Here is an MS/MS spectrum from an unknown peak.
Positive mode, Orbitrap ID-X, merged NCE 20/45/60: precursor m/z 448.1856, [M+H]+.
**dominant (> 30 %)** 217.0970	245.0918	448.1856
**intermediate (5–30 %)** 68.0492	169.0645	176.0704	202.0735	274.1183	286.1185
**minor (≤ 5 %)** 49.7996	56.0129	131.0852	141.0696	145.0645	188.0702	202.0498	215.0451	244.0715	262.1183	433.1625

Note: [M+H]+ assumed; M = 448.1856 - 1.0073 = 447.1783 Da.
Within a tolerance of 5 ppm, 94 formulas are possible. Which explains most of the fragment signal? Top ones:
C19H26N7O4P -0.1 ppm, 99%
C20H26ClN7O3 -0.5 ppm, 99%
C18H22FN9O4 +1.0 ppm, 97%
C23H27F2N3O2S -2.0 ppm, 99%
C25H25N3O5 -2.5 ppm, 99%
Tied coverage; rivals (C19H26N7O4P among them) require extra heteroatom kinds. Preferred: C25H25N3O5, -2.5 ppm, RDBE 15.
Taking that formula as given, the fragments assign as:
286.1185 C15H16N3O3+, loss of C10H10O2
274.1183 C14H16N3O3+, loss of C11H10O2
262.1183 C13H16N3O3+, loss of C12H10O2
245.0918 C13H13N2O3+, loss of C12H13NO2
217.0970 C12H13N2O2+, loss of C13H13NO3
202.0735 C11H10N2O2+, loss of C14H16NO3
176.0704 C10H10NO2+, loss of C15H16N2O3
169.0645 C12H9O+, loss of C13H17N3O4
68.0492 C4H6N+, loss of C21H20N2O5
Putative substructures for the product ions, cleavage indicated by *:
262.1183 *N(*)C(=O)c1cc(-c2cc(OC)ccc2OC)nn1C
245.0918 *C(=O)c1cc(-c2cc(OC)ccc2OC)nn1C
217.0970 *c1cc(-c2cc(OC)ccc2OC)nn1C
Spectrum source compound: c1(OC)ccc(OC)c(-c2cc(C(=O)N3CCC4(CC3)OC(=O)c3ccccc34)n(C)n2)c1, C25H25N3O5.
